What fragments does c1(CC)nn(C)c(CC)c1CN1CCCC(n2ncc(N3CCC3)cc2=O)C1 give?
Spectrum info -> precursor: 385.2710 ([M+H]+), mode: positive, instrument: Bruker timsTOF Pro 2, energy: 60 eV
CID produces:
> 30 %	151.1239 [C9H15N2+]
5–30 %	123.0922 [C7H11N2+] 135.0924 [C8H11N2+] 136.1002 [C8H12N2+]
≤ 5 %	121.0765 [C7H9N2+]
